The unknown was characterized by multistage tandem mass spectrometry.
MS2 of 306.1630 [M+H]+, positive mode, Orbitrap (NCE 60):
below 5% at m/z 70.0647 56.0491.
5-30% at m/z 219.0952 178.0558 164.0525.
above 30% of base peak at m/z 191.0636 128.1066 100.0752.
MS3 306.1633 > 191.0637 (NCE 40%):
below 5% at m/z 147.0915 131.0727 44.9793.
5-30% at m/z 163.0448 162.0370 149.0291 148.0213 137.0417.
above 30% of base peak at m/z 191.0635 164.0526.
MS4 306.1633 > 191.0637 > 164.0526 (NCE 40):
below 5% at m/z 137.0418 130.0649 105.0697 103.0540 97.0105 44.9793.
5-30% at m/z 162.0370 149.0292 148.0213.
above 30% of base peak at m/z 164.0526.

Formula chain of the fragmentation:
C16H24N3OS+ -(C6H13NO)-> C10H11N2S+ -(CHN)-> C9H10NS+
What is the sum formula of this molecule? C16H23N3OS. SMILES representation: Cc1ccc2sc(NCCCN3CCOCC3)nc2c1C.
